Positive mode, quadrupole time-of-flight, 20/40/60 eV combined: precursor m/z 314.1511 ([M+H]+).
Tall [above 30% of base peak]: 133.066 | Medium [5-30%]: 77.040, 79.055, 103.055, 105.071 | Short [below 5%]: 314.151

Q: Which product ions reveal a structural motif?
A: 77.040 = phenyl
Q: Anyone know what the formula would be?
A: C17H19N3O3
Q: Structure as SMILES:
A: CCc1ccc(C(=O)N2CCN(C(=O)c3ccon3)CC2)cc1
